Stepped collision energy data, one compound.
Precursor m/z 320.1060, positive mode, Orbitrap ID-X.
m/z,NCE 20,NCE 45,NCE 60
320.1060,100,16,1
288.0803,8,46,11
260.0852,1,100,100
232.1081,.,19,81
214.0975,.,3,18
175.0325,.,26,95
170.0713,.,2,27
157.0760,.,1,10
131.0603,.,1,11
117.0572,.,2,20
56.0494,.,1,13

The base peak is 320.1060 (C15H18N3O3S+) when the collision energy is low and 260.0852 (C13H14N3OS+) when it is high.
Question: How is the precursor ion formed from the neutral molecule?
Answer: [M+H]+
Question: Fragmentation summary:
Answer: 288.0803 C14H14N3O2S+; 260.0852 C13H14N3OS+; 214.0975 C12H12N3O+; 175.0325 C9H7N2S+; 170.0713 C10H8N3+; 131.0603 C8H7N2+; 56.0494 C3H6N+
Question: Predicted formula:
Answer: C15H17N3O3S
Question: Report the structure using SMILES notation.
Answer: COC(=O)CSc1nc(N2CCOCC2)c2ccccc2n1
